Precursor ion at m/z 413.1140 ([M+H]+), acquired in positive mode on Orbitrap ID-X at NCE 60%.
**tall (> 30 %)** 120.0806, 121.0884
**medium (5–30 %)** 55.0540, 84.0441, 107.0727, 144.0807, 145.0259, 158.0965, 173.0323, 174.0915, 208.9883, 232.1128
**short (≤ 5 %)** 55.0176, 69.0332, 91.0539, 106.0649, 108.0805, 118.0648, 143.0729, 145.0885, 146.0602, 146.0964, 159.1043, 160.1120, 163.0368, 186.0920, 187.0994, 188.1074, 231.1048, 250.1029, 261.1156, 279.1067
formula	C19H19F3N2O3S
smiles	Cc1ccc(N2CC(CNS(=O)(=O)c3cccc(C(F)(F)F)c3)CC2=O)cc1
